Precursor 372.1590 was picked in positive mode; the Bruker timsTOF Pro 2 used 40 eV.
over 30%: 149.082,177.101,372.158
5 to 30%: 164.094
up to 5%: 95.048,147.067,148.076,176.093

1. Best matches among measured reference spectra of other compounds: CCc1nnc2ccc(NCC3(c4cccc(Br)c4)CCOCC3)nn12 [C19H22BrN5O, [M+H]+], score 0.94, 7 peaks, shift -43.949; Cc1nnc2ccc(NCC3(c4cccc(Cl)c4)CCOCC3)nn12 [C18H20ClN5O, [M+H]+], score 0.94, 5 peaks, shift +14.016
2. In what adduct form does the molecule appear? [M+H]+
3. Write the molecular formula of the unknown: C19H22ClN5O
4. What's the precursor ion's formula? C19H23ClN5O+
5. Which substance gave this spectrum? N-{[4-(3-chlorophenyl)oxan-4-yl]methyl}-3-ethyl-[1,2,4]triazolo[4,3-b]pyridazin-6-amine
6. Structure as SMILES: CCc1nnc2ccc(NCC3(c4cccc(Cl)c4)CCOCC3)nn12
